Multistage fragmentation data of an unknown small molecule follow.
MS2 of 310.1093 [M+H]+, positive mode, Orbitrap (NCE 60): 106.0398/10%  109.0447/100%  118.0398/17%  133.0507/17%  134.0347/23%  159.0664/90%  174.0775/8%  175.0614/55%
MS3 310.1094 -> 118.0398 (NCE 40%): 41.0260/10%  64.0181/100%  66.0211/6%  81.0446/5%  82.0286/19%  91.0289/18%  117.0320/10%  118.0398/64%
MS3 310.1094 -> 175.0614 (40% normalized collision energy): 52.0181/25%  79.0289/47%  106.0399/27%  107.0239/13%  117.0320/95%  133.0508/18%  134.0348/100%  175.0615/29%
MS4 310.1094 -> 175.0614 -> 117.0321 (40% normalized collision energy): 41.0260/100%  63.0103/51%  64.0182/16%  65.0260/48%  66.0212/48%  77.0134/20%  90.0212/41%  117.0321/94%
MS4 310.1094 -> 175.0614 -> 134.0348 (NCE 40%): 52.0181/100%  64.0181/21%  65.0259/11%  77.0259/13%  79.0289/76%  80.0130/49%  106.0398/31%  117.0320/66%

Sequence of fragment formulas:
C16H13FN5O+ -(C10H9FN2O)-> C6H4N3+
{"formula": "C16H12FN5O", "smiles": "c1(-c2ccc3nnc(C)n3c2)noc(Cc2ccc(F)cc2)n1", "name": "5-[(4-FLUOROPHENYL)METHYL]-3-{3-METHYL-[1,2,4]TRIAZOLO[4,3-A]PYRIDIN-6-YL}-1,2,4-OXADIAZOLE"}
